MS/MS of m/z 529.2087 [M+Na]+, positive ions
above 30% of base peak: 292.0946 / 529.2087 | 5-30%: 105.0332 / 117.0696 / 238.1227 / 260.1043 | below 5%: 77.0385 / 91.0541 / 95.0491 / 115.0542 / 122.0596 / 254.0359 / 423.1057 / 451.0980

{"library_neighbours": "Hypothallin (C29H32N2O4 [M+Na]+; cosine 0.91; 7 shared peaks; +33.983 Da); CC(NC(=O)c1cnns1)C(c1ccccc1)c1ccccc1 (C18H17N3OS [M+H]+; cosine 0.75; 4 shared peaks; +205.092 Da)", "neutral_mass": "506.2206", "formula": "C32H30N2O4", "diagnostic_ions": "105.0332 = benzoyl; 77.0385 = phenyl", "class": "Carboxylic acids and derivatives", "groups": "ester; amide; benzene ring", "smiles": "C(c1ccccc1)C(COC(=O)C(Cc1ccccc1)NC(=O)c1ccccc1)NC(=O)c1ccccc1", "name": "Asperphenamate", "reported_from": "Penicillium spathulatum, Begonia nantoensis, Penicillium megasporum and 2 more", "instrument": "Orbitrap ID-X, MSn scans merged into one pseudo-MS2", "collision_energy": "NCE 20/30/40/60 merged"}
